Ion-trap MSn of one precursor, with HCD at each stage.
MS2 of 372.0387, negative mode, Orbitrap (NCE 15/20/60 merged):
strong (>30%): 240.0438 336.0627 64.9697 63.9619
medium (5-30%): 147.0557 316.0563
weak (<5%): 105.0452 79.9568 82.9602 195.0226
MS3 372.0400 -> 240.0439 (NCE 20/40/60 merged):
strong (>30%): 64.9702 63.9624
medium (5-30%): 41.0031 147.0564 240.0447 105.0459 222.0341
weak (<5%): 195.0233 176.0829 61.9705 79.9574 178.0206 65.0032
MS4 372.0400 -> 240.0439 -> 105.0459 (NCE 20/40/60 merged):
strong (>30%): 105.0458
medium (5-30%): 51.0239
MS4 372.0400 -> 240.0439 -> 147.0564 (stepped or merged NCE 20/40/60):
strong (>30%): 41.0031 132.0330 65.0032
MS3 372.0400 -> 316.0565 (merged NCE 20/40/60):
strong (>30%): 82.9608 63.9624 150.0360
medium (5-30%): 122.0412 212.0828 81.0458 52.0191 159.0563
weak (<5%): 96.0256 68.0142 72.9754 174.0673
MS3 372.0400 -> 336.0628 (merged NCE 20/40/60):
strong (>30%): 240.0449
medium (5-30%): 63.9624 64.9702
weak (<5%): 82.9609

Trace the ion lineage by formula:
C12H14ClF3N3O3S- -(ClFH2)-> C12H12F2N3O3S-
C12H14ClF3N3O3S- -(ClH)-> C12H13F3N3O3S-
adduct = [M+Cl]-
formula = C12H14F3N3O3S
smiles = Cn1nccc1-c1ccc(CNS(=O)(=O)CCC(F)(F)F)o1
